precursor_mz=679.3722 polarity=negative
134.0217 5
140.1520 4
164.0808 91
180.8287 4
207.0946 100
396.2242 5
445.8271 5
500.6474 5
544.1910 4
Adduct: [2M-H]-
Formula: C19H24N4O2
Instrument: Bruker timsTOF Pro 2
Collision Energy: 60 eV
Ccs: 252.9
